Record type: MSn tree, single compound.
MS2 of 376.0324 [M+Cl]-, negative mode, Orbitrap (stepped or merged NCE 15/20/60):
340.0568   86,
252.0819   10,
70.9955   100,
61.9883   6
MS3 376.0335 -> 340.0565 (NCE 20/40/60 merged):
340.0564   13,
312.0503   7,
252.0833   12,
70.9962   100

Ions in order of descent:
C17H12ClFN3O2S- -(ClH)-> C17H11FN3O2S-
formula	C17H12FN3O2S
smiles	c1cc(C(=O)c2ccc(NC(=O)c3snnc3C)cc2)ccc1F
